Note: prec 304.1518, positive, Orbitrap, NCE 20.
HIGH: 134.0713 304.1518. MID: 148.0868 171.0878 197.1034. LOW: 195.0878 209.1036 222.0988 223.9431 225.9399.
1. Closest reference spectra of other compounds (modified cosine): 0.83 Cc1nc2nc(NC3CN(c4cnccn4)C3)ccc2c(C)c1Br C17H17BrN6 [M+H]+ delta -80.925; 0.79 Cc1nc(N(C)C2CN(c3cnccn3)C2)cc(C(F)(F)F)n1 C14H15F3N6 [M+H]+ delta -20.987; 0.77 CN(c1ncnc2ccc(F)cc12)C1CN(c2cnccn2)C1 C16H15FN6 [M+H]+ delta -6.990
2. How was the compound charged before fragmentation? [M+H]+
3. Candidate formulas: C13H17N7O2 (+0.5 ppm), C10H18FN7O3 (-3.3 ppm), C12H21N3O6 (+4.9 ppm); 14 CHNOPSFCl formulas within 5 ppm
4. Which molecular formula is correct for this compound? C13H17N7O2
5. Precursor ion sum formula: C13H18N7O2+
6. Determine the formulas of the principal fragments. 197.1034 C8H13N4O2+, 195.0878 C8H11N4O2+, 171.0878 C6H11N4O2+, 148.0868 C8H10N3+, 134.0713 C7H8N3+
7. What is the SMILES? COc1nc(OC)nc(N(C)C2CN(c3cnccn3)C2)n1
8. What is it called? 4,6-dimethoxy-N-methyl-N-[1-(pyrazin-2-yl)azetidin-3-yl]-1,3,5-triazin-2-amine
